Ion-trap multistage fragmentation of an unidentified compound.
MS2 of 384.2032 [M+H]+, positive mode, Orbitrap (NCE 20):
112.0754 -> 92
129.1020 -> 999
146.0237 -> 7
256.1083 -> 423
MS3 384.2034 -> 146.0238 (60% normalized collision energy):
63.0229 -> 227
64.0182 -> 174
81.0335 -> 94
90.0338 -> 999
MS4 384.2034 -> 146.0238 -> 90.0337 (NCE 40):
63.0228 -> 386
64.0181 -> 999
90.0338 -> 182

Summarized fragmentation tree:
C20H26N5O3+ -(C12H22N4O)-> C8H4NO2+ -(C2O2)-> C6H4N+
MolecularFormula:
C20H25N5O3
Output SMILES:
CCn1nc(C)cc1C(=O)Nc1ccccc1C(=O)N1CCC(C(N)=O)CC1
